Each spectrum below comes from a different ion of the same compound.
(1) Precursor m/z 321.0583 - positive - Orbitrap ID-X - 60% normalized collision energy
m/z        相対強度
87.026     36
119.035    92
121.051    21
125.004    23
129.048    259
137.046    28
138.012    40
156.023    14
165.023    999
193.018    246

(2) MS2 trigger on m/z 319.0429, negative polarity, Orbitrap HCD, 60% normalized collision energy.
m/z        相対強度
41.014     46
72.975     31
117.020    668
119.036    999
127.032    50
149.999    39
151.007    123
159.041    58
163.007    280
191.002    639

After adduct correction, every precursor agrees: 320.0510 from 321.0583 as [M+H]+; 320.0502 from 319.0429 as [M-H]-.
Formula: C12H12N6OS2
Fragments: from the [M-H]- precursor, 191.002 C7H3N4OS-; 163.007 C6H3N4S-; 151.007 C5H3N4S-; 119.036 C5H3N4-; 117.020 C5HN4-
Smiles: n1cnc(SCC(=O)Nc2nc(C)c(C)s2)c2[nH]cnc12
